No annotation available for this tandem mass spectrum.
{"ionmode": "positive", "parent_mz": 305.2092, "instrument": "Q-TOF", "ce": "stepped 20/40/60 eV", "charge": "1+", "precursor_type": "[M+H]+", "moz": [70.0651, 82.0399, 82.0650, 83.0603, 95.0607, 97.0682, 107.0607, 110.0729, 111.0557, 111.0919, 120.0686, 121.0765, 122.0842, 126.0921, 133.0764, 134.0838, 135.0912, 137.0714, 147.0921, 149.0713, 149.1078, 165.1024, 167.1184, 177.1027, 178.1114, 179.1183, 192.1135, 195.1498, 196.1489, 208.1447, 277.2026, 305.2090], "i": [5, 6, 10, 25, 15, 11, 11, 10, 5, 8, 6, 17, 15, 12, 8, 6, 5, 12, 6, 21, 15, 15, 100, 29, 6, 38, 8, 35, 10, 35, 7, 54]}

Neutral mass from [M+H]+: 305.2092 - 1.0073 = 304.2019 Da.
A 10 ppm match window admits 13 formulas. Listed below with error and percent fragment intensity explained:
C12H25FN6O2 -1.2 ppm, 52%
C15H24N6O +2.5 ppm, 94%
C13H29N4O2P -2.9 ppm, 50%
C12H28N6OS -8.6 ppm, 50%
In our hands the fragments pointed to C15H24N6O: +2.5 ppm, RDBE 7.
Taking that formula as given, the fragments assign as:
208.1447 C11H18N3O+, loss of C4H7N3
179.1183 C10H15N2O+, loss of C5H10N4
177.1027 C10H13N2O+, loss of C5H12N4
167.1184 C9H15N2O+, loss of C6H10N4
83.0603 C4H7N2+, loss of C11H18N4O
Fragment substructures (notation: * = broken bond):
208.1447 *CNCC1CCCOC1c1nccn1C
179.1183 *CC1CCCOC1c1nccn1C
177.1027 *CC1CCCOC1c1nccn1C
167.1184 *C1CCCOC1c1nccn1C
Structure: CCn1nncc1CNCC1CCCOC1c1nccn1C (C15H24N6O).
